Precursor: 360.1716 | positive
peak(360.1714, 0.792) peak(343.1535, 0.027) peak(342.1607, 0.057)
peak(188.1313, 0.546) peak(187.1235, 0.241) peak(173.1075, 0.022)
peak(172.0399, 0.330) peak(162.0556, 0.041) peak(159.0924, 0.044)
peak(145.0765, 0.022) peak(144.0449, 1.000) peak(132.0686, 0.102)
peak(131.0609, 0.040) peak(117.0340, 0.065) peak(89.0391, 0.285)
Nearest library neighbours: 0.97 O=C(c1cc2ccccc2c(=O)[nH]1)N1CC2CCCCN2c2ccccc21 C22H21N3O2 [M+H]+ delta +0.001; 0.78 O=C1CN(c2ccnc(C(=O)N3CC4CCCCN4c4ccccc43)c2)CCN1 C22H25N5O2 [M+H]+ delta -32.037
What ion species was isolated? [M+NH4]+
Neutral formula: C19H19FN2O3
Can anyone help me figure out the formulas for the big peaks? 188.1313 C12H16N2+; 144.0449 C9H6NO+; 89.0391 C7H5+
Structure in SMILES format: O=C1C(NC(=O)c2ccc(O)cc2F)CCN1Cc1ccc(C)cc1
Instrument: Bruker timsTOF Pro 2
CE: 20/40/60 eV combined
Collision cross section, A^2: 184.2
